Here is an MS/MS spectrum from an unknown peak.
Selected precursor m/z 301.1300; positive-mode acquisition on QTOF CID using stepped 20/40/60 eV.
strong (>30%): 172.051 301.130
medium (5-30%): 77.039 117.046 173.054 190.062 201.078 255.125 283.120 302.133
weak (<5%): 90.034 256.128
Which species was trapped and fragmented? [M+H]+
Neutral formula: C15H16N4O3
Which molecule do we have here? 1-(1-phenyl-1H-1,2,4-triazole-3-carbonyl)piperidine-4-carboxylic acid
Top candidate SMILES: O=C(O)C1CCN(C(=O)c2ncn(-c3ccccc3)n2)CC1
